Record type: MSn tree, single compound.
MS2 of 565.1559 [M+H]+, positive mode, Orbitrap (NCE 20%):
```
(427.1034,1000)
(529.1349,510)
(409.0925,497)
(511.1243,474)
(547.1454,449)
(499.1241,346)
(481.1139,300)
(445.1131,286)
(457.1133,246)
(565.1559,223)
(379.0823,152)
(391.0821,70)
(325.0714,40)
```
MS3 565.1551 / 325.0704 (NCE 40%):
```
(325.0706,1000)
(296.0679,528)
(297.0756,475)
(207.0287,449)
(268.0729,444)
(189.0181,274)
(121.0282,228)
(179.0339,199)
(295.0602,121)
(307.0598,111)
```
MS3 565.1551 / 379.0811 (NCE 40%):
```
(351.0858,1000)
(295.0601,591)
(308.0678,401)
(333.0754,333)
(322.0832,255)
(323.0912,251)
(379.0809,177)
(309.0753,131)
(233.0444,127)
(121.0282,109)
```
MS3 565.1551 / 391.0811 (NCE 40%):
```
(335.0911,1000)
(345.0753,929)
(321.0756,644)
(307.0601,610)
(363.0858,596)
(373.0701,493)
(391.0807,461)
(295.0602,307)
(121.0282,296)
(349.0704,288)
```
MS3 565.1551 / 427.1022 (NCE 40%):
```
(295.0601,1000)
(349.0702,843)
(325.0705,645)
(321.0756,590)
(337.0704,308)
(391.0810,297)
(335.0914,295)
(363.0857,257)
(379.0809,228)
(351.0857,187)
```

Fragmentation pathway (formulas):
C26H29O14+, minus C8H16O8 gives C18H13O6+
C26H29O14+, minus C5H14O7 gives C21H15O7+
C26H29O14+, minus C4H14O7 gives C22H15O7+
C26H29O14+, minus C4H10O5 gives C22H19O9+
Q: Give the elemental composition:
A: C26H28O14
Q: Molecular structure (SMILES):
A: O=c1cc(-c2ccc(O)cc2)oc2c(C3OC(CO)C(O)C(O)C3O)c(O)c(C3OCC(O)C(O)C3O)c(O)c12
Q: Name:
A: Corymboside
